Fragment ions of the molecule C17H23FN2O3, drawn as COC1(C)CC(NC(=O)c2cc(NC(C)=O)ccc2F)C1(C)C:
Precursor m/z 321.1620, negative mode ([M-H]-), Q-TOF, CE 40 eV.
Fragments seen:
mz[152.051]=100 (C8H7FNO-)|mz[132.046]=74 (C8H6NO-)|mz[110.041]=55 (C6H5FN-)|mz[136.020]=9 (C7H3FNO-)|mz[249.105]=8 (C13H14FN2O2-)|mz[82.030]=5|mz[90.035]=5 (C6H4N-)|mz[221.071]=4
CCS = 183.8
